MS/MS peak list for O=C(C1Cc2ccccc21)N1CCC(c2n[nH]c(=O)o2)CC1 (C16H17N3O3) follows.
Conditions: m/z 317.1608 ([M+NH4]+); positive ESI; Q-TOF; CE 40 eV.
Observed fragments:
m/z 136.0404 100; 108.0453 87; 165.1033 59; 139.0876 30; 80.0503 24; 94.0297 4; 137.0720 4; 81.0706 3
